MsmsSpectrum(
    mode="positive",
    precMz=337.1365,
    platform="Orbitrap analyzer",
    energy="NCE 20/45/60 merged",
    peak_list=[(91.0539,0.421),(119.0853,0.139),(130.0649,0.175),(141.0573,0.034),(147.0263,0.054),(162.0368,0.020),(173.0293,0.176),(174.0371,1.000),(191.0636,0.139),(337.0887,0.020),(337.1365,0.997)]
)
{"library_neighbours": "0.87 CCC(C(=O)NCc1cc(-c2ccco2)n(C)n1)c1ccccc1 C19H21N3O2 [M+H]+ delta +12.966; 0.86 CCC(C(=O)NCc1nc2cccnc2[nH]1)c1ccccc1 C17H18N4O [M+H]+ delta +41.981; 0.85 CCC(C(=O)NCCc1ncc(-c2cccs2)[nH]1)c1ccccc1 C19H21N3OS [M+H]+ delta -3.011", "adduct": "[M+H]+", "candidate_formulas": "C10H24ClF2N4O2P (-0.4 ppm), C20H20N2OS (-1.2 ppm), C14H19F3N2O4 (-1.4 ppm), C14H23Cl2FN4 (+2.5 ppm), C11H20N4O8 (+3.3 ppm); 30 CHNOPSFCl formulas within 5 ppm", "formula": "C20H20N2OS", "smiles": "CCC(C(=O)NCc1cccnc1-c1ccsc1)c1ccccc1"}
